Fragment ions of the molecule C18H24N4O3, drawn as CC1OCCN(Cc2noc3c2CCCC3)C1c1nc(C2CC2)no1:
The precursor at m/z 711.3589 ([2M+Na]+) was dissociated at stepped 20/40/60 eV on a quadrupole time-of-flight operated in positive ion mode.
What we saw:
low (≤ 5 %): 95.0609 [C5H7N2+]	112.0768 [C6H10NO+]. high (> 30 %): 222.1245 [C11H16N3O2+]	367.1749 [C18H24N4NaO3+].
Ion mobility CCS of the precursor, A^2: 251.0
